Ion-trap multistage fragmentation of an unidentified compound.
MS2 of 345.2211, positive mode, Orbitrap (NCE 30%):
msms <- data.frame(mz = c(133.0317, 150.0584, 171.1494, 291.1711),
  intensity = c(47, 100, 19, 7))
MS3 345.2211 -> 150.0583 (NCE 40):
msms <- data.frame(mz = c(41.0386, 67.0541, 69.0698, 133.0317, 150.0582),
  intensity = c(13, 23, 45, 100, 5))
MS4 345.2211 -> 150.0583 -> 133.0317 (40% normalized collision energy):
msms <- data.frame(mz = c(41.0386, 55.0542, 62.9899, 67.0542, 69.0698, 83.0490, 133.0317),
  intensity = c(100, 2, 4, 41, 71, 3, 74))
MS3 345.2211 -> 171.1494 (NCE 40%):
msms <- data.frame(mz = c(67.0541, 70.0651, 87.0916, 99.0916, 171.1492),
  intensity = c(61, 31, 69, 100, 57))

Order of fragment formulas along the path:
C17H33N2O3S+ -(C12H21NO)-> C5H12NO2S+ -(H3N)-> C5H9O2S+
C17H33N2O3S+ -(C8H14O2S)-> C9H19N2O+
Q: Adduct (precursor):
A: [M+H]+
Q: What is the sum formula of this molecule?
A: C17H32N2O3S
Q: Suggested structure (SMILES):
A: CCCCC1CCC(CNC(=O)NCC2CCS(=O)(=O)C2)CC1
